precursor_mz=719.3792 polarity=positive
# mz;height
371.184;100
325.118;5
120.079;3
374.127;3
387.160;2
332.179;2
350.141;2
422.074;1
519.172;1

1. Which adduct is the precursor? [2M+Na]+
2. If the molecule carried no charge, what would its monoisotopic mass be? 348.1950
3. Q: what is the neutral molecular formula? C21H24N4O
4. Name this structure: N-methyl-N-{[(2R,3S)-1-methyl-2-(pyridin-3-yl)pyrrolidin-3-yl]methyl}-1H-indole-2-carboxamide
5. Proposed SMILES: CN(CC1CCN(C)C1c1cccnc1)C(=O)c1cc2ccccc2[nH]1
6. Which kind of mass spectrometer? Bruker timsTOF Pro 2
7. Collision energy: 40 eV
8. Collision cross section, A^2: 268.6
